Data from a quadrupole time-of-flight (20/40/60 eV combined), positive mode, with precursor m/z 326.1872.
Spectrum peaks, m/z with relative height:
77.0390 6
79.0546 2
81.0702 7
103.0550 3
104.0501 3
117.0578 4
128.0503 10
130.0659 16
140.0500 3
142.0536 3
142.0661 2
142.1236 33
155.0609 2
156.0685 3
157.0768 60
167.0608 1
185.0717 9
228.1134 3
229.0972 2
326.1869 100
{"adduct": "[M+H]+", "formula": "C19H23N3O2", "name": "1-(octahydro-2H-1,4-benzoxazin-4-yl)-2-(1-phenyl-1H-pyrazol-4-yl)ethan-1-one", "smiles": "O=C(Cc1cnn(-c2ccccc2)c1)N1CCOC2CCCCC21"}
